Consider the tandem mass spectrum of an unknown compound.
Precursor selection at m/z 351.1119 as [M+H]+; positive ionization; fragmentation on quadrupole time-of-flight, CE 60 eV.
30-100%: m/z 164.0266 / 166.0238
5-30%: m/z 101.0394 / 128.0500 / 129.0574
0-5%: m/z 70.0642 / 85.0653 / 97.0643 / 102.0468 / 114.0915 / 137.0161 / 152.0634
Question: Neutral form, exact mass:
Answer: 350.1033
Question: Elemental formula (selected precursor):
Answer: C17H20ClN2O4+
Question: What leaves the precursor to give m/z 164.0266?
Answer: C8H13NO4
Question: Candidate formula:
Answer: C17H19ClN2O4
Question: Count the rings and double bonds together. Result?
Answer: 9
Question: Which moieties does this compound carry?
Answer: carboxylic acid; amide; benzene ring; indole; aryl chloride
Question: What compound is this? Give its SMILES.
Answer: O=C(Cc1c[nH]c2ccc(Cl)cc12)NC(C(=O)O)C1CCCOC1
Question: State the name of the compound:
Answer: 2-[2-(5-chloro-1H-indol-3-yl)acetamido]-2-(oxan-3-yl)acetic acid
